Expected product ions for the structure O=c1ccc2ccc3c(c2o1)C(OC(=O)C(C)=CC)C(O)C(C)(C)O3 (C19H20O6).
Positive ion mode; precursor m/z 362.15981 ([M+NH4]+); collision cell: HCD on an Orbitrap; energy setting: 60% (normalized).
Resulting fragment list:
203.07042/75 [C12H11O3+] 187.03915/9 [C11H7O3+] 175.03920/100 [C10H7O3+] 147.08043/3 [C10H11O+] 147.04413/10 [C9H7O2+] 131.04915/6 [C9H7O+] 91.05417/3 [C7H7+] 83.04900/3 [C5H7O+] 59.04908/15 [C3H7O+] 55.05422/10 [C4H7+] 43.01788/7 [C2H3O+]
